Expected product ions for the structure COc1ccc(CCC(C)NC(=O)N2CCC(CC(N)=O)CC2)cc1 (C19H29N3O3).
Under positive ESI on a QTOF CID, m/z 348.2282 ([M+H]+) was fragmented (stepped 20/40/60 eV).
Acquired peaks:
30-100%: 82.0653,126.0917,143.1183. 5-30%: 81.0700,83.0494,84.0809,109.0649,121.0651,152.0710,169.0976,348.2283. 0-5%: 79.0542,80.0496,83.0857,124.0757.
Ion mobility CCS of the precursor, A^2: 180.3
